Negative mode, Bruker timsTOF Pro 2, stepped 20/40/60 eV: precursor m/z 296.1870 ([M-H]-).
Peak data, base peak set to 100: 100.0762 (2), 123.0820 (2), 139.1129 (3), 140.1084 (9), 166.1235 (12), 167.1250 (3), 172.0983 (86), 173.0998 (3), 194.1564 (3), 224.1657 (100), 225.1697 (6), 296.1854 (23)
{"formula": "C16H27NO4", "smiles": "O=C(O)CCN(C(=O)CC1CCCCC1)C1CCOCC1", "name": "3-[2-cyclohexyl-N-(oxan-4-yl)acetamido]propanoic acid"}
